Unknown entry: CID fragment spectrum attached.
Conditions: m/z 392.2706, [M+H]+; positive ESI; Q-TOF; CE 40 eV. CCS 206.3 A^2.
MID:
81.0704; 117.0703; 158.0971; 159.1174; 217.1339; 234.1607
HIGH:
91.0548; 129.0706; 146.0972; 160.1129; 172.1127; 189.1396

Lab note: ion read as [M+H]+, so M = 392.2706 - 1.0073 = 391.2633 Da.
Mass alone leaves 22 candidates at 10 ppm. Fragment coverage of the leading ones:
C22H34FN3O2 -0.5 ppm, 100%
C25H33N3O +2.5 ppm, 100%
C22H37N3OS -6.2 ppm, 100%
Fragment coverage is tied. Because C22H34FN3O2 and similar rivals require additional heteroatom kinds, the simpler C25H33N3O is chosen (+2.5 ppm; RDBE 11).
Sub-formulas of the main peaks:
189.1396 C12H17N2+, loss of C13H17NO
160.1129 C11H14N+, loss of C14H20N2O
146.0972 C10H12N+, loss of C15H22N2O
129.0706 C10H9+, loss of C15H25N3O
91.0548 C7H7+, loss of C18H27N3O; benzyl/tropylium
It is 2-[(3R,4R)-3-(aminomethyl)-4-phenylpyrrolidin-1-yl]-N-[cyclopentyl(phenyl)methyl]acetamide, C25H33N3O; SMILES string NCC1CN(CC(=O)NC(c2ccccc2)C2CCCC2)CC1c1ccccc1.
